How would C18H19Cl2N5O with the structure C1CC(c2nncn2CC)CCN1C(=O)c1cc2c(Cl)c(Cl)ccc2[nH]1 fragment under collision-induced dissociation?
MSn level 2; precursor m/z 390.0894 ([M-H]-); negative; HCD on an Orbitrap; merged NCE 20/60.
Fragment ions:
41.998 45
147.067 32
147.995 69
151.098 114
182.964 90
183.972 620
204.009 30
226.978 29
320.036 42
390.089 999
